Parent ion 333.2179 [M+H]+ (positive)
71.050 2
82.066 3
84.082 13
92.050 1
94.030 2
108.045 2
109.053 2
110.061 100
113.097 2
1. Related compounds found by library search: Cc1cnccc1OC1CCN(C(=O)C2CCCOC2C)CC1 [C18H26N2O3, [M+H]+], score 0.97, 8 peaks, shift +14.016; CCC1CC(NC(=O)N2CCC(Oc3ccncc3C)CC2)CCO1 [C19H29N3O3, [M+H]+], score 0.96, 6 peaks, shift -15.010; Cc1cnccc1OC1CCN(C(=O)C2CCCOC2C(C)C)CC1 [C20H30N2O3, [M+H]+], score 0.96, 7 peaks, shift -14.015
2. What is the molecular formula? C19H28N2O3
3. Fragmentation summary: 110.061 C6H8NO+; 84.082 C5H10N+
4. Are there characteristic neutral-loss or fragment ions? 84.082 = tetrahydropyridinium (piperidine type)
5. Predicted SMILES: CCC1OCCCC1C(=O)N1CCC(Oc2ccncc2C)CC1
6. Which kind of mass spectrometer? Bruker timsTOF Pro 2
7. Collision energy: 60 eV
8. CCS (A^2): 193.3
